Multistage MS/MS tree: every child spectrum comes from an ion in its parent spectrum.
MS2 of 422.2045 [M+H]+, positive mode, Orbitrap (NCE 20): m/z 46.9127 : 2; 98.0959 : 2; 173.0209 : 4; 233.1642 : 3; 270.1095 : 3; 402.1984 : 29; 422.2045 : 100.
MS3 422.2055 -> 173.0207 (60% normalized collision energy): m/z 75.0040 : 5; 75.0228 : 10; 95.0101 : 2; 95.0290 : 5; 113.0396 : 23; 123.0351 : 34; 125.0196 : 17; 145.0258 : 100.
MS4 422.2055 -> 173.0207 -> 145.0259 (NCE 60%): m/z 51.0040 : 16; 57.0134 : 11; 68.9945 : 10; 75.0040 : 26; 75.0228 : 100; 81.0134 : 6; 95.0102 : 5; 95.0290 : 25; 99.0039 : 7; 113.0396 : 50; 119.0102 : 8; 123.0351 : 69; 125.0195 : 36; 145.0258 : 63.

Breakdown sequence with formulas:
C22H27F3N3O2+ -(C14H23N3O)-> C8H4F3O+ -(CO)-> C7H4F3+
Question: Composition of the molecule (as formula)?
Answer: C22H26F3N3O2
Question: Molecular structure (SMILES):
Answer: CC(C)(C)c1ccc(=O)n(CC2CCN(C(=O)c3ccccc3C(F)(F)F)CC2)n1
Question: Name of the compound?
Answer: 6-tert-butyl-2-({1-[2-(trifluoromethyl)benzoyl]piperidin-4-yl}methyl)-2,3-dihydropyridazin-3-one
